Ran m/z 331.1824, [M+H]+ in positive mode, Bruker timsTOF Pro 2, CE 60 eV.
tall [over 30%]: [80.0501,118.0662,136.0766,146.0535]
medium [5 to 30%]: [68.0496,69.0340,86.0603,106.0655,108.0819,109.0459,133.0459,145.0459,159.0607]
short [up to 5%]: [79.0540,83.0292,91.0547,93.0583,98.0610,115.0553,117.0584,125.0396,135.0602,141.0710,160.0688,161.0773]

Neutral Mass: 330.1744
Precursor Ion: C19H24FN2O2+
Fragments: 146.0535 C10H7F+, 109.0459 C7H6F+, 86.0603 C4H8NO+
Formula: C19H23FN2O2
Smiles: O=C(CCCn1cccc1)NCC1CCOC1c1ccc(F)cc1
